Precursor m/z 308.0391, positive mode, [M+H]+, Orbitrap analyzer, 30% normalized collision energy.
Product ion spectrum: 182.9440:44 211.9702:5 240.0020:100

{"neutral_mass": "307.0320", "precursor_ion": "C13H15BrN3O+", "fragments": "240.0020 C10H11BrNO+; 211.9702 C8H7BrNO+; 182.9440 C7H4BrO+", "formula": "C13H14BrN3O", "smiles": "O=C(NCCCn1ccnc1)c1ccccc1Br", "name": "2-bromo-N-[3-(1H-imidazol-1-yl)propyl]benzamide"}
